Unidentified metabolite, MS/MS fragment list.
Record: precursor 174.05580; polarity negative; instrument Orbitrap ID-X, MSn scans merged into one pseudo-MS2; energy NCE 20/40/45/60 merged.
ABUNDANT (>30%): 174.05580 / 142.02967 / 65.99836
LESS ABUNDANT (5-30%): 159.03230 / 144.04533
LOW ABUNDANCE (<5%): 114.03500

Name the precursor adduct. [M-H]-
Identify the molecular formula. C10H9NO2
Annotated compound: Methyl indole-3-carboxylate
Can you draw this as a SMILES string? COC(=O)c1c[nH]c2ccccc12
Natural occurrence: Aristolochia kaempferi, Aristolochia cucurbitifolia
